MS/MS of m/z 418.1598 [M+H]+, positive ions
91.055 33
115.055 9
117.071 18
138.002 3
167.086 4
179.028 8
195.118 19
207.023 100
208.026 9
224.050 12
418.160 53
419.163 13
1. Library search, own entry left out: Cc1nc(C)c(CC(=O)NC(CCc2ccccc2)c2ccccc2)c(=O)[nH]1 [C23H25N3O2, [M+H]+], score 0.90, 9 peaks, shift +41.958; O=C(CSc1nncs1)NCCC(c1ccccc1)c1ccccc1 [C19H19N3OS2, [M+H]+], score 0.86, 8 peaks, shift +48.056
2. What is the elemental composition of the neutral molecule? C24H23N3O2S
3. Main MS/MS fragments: 195.118 C15H15+; 179.028 C8H7N2OS+; 167.086 C13H11+; 117.071 C9H9+; 115.055 C9H7+
4. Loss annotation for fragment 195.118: C9H9N3O2S
5. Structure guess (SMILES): Cc1c(C(=O)NCC(C)(c2ccccc2)c2ccccc2)sc2ncn(C)c(=O)c12
6. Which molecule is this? N-(2,2-diphenylpropyl)-3,5-dimethyl-4-oxo-3H,4H-thieno[2,3-d]pyrimidine-6-carboxamide
7. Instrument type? Bruker timsTOF Pro 2
8. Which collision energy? 20/40/60 eV combined
9. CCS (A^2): 201.2
